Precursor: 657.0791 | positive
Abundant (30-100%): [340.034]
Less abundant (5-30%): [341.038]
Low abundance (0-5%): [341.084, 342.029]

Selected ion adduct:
[2M+Na]+
Formula:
C12H10F3N3O2S
MS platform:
Bruker timsTOF Pro 2
Collision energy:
20 eV
Collision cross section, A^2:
230.9
